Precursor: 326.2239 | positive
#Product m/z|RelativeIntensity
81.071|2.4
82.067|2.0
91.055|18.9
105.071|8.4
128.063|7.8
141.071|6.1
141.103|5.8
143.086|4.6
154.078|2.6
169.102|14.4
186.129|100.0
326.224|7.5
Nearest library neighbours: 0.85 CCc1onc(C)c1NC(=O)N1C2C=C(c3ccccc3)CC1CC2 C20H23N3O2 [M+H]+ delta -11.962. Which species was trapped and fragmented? [M+H]+. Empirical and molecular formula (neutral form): C20H27N3O. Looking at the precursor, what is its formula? C20H28N3O+. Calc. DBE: 9. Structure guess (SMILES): C1=C(c2ccccc2)CC2CCC1N2C(=O)NC1CCC(CN)C1. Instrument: Bruker timsTOF Pro 2. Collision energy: stepped 20/40/60 eV.
